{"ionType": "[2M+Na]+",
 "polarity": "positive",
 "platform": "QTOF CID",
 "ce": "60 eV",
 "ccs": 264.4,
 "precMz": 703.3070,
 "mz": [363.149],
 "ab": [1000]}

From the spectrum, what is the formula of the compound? C20H21FN2O2
